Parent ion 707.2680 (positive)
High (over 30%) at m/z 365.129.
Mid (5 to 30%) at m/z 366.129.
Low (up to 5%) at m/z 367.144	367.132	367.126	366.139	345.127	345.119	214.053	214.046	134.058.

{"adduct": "[2M+Na]+", "neutral_mass": "342.1391", "formula": "C16H20F2N2O4", "smiles": "CC(NC(=O)N1CCC(C(=O)O)CC1)c1cccc(OC(F)F)c1", "instrument": "Bruker timsTOF Pro 2", "collision_energy": "stepped 20/40/60 eV", "ccs": "241.7"}
